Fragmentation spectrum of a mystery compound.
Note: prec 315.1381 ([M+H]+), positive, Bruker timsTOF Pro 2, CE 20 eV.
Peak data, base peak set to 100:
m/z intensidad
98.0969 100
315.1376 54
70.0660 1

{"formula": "C14H22N2O4S", "smiles": "COc1cc(OC)cc(S(=O)(=O)NC2CCCNC2C)c1"}
